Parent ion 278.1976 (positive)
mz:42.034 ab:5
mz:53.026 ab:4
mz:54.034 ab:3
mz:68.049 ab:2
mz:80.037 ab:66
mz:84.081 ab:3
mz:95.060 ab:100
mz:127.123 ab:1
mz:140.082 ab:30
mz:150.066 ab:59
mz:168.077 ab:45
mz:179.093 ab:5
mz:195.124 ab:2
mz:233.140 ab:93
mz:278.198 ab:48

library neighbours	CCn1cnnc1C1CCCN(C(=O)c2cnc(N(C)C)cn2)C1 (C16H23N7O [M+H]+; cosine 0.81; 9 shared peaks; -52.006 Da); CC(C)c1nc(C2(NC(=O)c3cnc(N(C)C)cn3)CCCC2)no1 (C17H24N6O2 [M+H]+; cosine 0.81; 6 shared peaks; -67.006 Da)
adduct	[M+H]+
formula	C14H23N5O
fragments	233.140 C12H17N4O+; 179.093 C8H11N4O+; 150.066 C7H8N3O+; 95.060 C5H7N2+; 84.081 C5H10N+; 80.037 C4H4N2+; 53.026 C3H3N+; 42.034 C2H4N+
smiles	CN(C)c1cnc(C(=O)N2CCCC(N(C)C)C2)cn1
instrument	Orbitrap ID-X, MSn scans merged into one pseudo-MS2
collision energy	stepped or merged NCE 20/30/40/60
